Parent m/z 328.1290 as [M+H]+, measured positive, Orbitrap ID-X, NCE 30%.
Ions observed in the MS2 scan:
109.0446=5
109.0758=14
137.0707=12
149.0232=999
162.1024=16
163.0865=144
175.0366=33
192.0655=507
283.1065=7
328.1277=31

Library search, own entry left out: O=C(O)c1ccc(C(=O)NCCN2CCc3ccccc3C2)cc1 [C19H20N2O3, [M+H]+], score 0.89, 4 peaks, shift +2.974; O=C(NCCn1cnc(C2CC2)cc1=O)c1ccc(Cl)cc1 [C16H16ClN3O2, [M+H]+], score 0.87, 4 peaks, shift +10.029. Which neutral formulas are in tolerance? C17H17N3O4 (-0.6 ppm), C12H18ClN7O2 (+2.1 ppm), C18H18FN3S (+3.6 ppm); 26 CHNOPSFCl formulas within 5 ppm. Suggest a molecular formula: C17H17N3O4. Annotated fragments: 192.0655 C10H10NO3+, 163.0865 C9H11N2O+, 149.0232 C8H5O3+. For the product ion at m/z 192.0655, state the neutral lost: C7H8N2O. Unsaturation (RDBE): 11. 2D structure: O=C(NCCn1nc(C2CC2)ccc1=O)c1ccc2c(c1)OCO2.
